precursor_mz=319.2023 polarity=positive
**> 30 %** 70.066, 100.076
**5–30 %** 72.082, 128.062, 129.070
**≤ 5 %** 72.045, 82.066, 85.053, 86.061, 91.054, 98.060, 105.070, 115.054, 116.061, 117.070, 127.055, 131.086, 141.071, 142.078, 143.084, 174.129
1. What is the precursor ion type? [M+H]+
2. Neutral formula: C18H26N2O3
3. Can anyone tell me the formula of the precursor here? C18H27N2O3+
4. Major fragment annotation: 129.070 C10H9+, 128.062 C10H8+, 100.076 C5H10NO+, 72.082 C4H10N+, 70.066 C4H8N+
5. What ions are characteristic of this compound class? 100.076 = methylene-morpholinium, 91.054 = benzyl/tropylium
6. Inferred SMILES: CN1CCOC(C(=O)N2CCC(c3ccccc3CO)CC2)C1
7. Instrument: Bruker timsTOF Pro 2
8. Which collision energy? 60 eV
9. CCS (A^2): 182.0
